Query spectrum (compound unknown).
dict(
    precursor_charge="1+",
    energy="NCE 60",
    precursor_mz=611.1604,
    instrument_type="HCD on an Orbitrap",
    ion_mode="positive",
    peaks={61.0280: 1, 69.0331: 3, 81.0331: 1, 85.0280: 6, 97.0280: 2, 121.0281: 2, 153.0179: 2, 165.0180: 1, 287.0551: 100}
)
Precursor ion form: [M+H]+
Fragment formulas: 287.0551 C15H11O6+; 85.0280 C4H5O2+; 69.0331 C4H5O+
Which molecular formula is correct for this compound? C27H30O16
What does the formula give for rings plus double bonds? 13
Which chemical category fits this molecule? Flavonoids
Biosynthetic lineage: Shikimates and Phenylpropanoids / Flavonoids / Flavonols
functional_groups: phenol; alcohol; glycoside; benzene ring
Predicted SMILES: O=c1c(OC2OC(CO)C(O)C(O)C2O)c(-c2ccc(O)cc2)oc2cc(OC3OC(CO)C(O)C(O)C3O)cc(O)c12
Substance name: Kaempferol 3,7-diglucoside
Reported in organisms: Vicia faba, Trigonella foenum-graecum and others
